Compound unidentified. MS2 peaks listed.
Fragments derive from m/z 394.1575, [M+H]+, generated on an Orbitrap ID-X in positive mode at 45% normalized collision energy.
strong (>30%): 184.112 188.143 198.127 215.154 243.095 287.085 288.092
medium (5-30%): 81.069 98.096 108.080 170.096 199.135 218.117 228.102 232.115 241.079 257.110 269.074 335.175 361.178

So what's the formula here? C22H23N3O2S
Inferred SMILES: Cc1cccc(NC2=NC(=S)N(c3cccc(C(=O)O)c3)C23CCCCC3)c1
